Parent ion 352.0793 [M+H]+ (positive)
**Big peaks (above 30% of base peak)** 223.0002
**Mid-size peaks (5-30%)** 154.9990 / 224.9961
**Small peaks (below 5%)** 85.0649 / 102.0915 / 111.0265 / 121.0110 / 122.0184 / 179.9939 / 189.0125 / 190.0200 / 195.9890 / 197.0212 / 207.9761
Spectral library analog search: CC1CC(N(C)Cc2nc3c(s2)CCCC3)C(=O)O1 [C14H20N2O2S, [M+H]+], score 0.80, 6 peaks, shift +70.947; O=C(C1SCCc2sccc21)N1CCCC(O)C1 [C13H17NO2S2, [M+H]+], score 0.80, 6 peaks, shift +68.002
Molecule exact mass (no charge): 351.0711
State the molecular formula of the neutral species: C15H17N3O3S2
Precursor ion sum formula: C15H18N3O3S2+
Fragment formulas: 223.0002 C9H7N2OS2+, 197.0212 C8H9N2S2+
Connectivity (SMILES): Cc1ccc(-c2csc(NC(=O)C(=O)NCC3CCCO3)n2)s1
Instrument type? Bruker timsTOF Pro 2
Which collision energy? 40 eV
CCS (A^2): 187.6
